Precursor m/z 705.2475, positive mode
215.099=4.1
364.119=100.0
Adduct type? [2M+Na]+. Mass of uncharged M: 341.1288. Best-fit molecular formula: C17H16FN5O2. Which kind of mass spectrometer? Bruker timsTOF Pro 2. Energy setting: 60 eV. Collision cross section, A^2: 245.1.
